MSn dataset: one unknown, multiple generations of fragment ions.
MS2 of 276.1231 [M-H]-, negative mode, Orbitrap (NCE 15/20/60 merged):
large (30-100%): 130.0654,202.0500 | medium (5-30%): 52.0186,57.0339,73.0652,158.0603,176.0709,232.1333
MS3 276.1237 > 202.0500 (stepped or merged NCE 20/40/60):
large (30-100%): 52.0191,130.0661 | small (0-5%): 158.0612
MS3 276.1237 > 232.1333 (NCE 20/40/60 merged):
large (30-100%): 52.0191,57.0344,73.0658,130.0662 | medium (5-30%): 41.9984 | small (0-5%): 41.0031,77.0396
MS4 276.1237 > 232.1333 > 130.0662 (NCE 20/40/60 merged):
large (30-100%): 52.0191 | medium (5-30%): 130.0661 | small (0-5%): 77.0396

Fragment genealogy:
C15H18NO4- -(C4H10O)-> C11H8NO3-
C15H18NO4- -(CO2)-> C14H18NO2- -(C5H10O2)-> C9H8N-
{"formula": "C15H19NO4", "smiles": "CC(C)(C)OC(=O)NC1(C(=O)O)CCc2ccccc21"}
